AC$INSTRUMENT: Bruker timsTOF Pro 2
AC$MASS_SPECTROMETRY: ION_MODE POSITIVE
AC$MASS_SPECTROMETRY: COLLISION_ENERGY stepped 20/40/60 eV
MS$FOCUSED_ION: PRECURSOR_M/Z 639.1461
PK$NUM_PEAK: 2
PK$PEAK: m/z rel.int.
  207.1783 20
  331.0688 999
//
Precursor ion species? [2M+Na]+
Molecular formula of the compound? C15H14F2N2OS
Give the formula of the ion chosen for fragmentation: C30H28F4N4NaO2S2+
Substructures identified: amide; benzene ring; thiazole; aryl fluoride
Resolved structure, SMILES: c1sc(C(NC(=O)c2cccc(F)c2F)C2CC2)nc1C
